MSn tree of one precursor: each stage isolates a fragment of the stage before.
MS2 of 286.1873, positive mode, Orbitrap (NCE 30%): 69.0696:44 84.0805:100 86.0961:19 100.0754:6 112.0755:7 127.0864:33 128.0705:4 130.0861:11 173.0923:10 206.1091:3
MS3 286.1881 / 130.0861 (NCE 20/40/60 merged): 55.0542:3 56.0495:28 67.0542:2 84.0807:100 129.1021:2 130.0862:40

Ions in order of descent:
C12H24N5O3+, minus C6H12N4O gives C6H12NO2+
Adduct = [M+H]+
Formula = C12H23N5O3
Smiles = CC1(CCCNC(=O)NCCCCC(N)C(=O)O)N=N1
Name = DiZPK
